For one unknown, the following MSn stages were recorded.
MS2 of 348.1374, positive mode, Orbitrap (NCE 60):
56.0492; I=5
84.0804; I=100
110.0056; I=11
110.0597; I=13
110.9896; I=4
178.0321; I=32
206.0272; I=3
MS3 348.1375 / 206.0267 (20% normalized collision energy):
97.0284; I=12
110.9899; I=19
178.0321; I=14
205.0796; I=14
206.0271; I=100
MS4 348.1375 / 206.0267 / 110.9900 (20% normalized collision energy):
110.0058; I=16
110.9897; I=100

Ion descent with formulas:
C17H22N3O3S+, minus C7H14N2O gives C10H8NO2S+
Adduct: [M+H]+
Formula: C17H21N3O3S
Smiles: CNC(=O)C1CCCCN1C(=O)Cc1nc(-c2ccsc2)oc1C
